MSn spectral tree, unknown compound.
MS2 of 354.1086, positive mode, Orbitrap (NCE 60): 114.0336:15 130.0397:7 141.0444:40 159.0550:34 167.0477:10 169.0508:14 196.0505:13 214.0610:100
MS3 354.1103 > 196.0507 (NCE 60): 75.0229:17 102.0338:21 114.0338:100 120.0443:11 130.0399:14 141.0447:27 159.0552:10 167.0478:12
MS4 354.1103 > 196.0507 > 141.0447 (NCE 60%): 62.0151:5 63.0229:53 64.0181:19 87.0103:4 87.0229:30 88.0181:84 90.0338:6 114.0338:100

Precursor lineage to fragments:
C19H12N7O+ -(C8H6N4)-> C11H6N3O+ -(C2HNO)-> C9H5N2+
Question: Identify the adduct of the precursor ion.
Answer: [M+H]+
Question: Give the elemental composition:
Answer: C19H11N7O
Question: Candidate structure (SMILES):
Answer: N#Cc1cccc(-n2ccc(-c3nc(-c4n[nH]c5ccccc45)no3)n2)c1
